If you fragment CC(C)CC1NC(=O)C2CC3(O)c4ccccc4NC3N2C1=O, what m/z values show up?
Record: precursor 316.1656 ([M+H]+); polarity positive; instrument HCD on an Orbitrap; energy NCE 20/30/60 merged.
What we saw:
130.0653 [48] <C9H8N+>; 157.0763 [25] <C10H9N2+>; 158.0603 [22] <C10H8NO+>; 171.1133 [24] <C8H15N2O2+>; 175.0871 [24] <C10H11N2O+>; 270.1607 [23] <C16H20N3O+>; 298.1560 [100] <C17H20N3O2+>; 316.1650 [39] <C17H22N3O3+>
